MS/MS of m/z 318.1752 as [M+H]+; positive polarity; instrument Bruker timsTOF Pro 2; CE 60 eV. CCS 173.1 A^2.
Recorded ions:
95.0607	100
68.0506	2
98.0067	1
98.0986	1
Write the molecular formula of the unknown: C16H23N5S
Product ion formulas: 95.0607 C5H7N2+
Substructure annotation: secondary amine; tertiary amine; piperidine; pyrazole; thiazole
Write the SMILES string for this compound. Cn1cc(CN(Cc2nccs2)C2CC23CCNCC3)cn1
